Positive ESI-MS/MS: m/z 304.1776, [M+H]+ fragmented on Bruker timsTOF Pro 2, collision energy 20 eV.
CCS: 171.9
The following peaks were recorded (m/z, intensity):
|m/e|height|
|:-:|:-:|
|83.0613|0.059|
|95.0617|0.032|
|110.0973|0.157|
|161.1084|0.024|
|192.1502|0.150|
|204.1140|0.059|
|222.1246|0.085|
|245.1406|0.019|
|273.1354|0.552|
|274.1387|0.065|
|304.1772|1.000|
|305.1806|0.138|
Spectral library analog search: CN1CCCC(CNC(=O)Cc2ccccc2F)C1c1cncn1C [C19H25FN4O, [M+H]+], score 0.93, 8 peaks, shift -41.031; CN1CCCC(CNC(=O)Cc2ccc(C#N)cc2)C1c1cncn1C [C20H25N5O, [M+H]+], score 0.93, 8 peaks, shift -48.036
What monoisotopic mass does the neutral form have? 303.1695
Formula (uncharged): C15H21N5O2
Proposed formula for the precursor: C15H22N5O2+
Major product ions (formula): 273.1354 C14H17N4O2+; 222.1246 C11H16N3O2+; 204.1140 C11H14N3O+; 192.1502 C11H18N3+; 110.0973 C7H12N+
Which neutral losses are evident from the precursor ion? CH5N (methylamine) to 273.1354
Write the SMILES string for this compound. C1(CNC(=O)c2ccon2)CCCN(C)C1c1cncn1C
